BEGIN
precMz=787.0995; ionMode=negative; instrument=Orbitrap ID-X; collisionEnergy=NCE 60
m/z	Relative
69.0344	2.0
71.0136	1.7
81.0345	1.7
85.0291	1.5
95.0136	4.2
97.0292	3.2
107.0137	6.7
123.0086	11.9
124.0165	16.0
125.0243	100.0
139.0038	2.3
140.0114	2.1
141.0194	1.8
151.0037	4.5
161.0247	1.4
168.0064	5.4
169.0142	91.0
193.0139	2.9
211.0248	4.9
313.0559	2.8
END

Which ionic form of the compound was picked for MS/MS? [M-H]-. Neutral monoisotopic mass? 788.1072. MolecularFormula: C34H28O22. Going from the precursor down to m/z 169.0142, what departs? C27H22O17. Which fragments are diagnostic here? 169.0142 = gallate. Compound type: Tannins. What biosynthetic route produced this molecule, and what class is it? Shikimates and Phenylpropanoids > Phenolic acids (C6-C1). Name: 1,3,4,6-Tetragalloylglucose. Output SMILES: c1(O)cc(C(=O)OC2OC(COC(=O)c3cc(O)c(O)c(O)c3)C(OC(=O)c3cc(O)c(O)c(O)c3)C(OC(=O)c3cc(O)c(O)c(O)c3)C2O)cc(O)c1O.
